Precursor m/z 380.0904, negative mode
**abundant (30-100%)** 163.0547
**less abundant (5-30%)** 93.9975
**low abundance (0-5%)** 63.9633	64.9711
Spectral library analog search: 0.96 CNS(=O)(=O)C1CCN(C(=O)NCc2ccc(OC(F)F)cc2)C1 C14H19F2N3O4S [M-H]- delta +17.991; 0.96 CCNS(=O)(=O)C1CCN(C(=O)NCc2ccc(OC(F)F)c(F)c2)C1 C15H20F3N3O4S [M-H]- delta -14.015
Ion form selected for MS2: [M-H]-
Molecular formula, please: C14H18F3N3O4S
Assign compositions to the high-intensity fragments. 163.0547 C5H11N2O2S-, 93.9975 CH4NO2S-
What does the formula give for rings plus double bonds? 6
Functional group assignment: sulfonamide, urea, benzene ring, pyrrolidine, trifluoromethyl
Deduced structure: CNS(=O)(=O)C1CCN(C(=O)NCc2ccc(OC(F)(F)F)cc2)C1
MS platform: Bruker timsTOF Pro 2
Collision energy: 20/40/60 eV combined
CCS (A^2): 182.5
